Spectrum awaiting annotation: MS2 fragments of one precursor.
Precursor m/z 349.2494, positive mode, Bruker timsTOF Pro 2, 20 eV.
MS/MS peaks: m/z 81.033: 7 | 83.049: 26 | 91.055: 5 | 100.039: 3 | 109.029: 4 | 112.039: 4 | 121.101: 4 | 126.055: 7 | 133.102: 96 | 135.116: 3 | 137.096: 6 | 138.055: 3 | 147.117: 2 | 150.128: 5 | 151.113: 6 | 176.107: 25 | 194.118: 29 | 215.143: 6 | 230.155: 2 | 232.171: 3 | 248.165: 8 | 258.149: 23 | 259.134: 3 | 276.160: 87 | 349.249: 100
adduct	[M+H]+
neutral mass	348.2413
precursor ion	C20H33N2O3+
fragments	276.160 C16H22NO3+; 194.118 C11H16NO2+; 133.102 C10H13+
neutral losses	C4H11N (diethylamine) to 276.160
formula	C20H32N2O3
rdbe	6
groups	amide; tertiary amine; furan
smiles	CCN(CC)Cc1ccc(C(=O)NCC2CCC3(CCCCC3)O2)o1
name	5-[(diethylamino)methyl]-N-({1-oxaspiro[4.5]decan-2-yl}methyl)furan-2-carboxamide
